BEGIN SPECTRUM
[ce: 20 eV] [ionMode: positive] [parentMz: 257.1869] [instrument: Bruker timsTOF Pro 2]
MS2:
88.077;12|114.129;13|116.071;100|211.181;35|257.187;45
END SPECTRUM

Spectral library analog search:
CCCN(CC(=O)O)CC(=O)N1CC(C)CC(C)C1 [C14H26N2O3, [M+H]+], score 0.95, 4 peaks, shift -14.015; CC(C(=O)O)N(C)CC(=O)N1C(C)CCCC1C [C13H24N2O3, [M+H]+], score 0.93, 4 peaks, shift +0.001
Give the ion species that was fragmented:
[M+H]+
Predicted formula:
C13H24N2O3
Identify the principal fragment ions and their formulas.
211.181 C12H23N2O+, 116.071 C5H10NO2+, 114.129 C7H16N+, 88.077 C4H10NO+
Functional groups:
carboxylic acid, amide, tertiary amine, piperidine
Resolved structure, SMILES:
C1CCN(C(=O)CN(C)C(C)C(=O)O)C(CC)C1
